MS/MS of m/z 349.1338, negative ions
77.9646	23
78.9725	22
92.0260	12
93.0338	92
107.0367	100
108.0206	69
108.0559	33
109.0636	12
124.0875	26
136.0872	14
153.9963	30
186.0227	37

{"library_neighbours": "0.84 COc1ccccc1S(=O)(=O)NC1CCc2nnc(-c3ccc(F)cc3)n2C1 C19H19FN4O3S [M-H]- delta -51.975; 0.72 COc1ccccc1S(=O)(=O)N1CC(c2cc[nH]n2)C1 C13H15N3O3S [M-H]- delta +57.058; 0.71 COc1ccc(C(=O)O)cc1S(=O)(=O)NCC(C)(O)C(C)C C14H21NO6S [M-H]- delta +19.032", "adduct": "[M-H]-", "formula": "C16H22N4O3S", "smiles": "COc1ccccc1S(=O)(=O)NC1CCc2nnc(C(C)C)n2C1", "name": "2-methoxy-N-[3-(propan-2-yl)-5H,6H,7H,8H-[1,2,4]triazolo[4,3-a]pyridin-6-yl]benzene-1-sulfonamide", "instrument": "Bruker timsTOF Pro 2", "collision_energy": "60 eV", "ccs": "182.7"}
